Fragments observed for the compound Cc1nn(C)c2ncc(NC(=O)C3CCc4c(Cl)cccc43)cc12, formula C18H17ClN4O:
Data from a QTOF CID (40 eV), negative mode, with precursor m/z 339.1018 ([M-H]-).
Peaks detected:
105.033 9
115.054 40
120.057 17
146.059 53
151.032 56
161.083 100
172.038 3
183.011 2
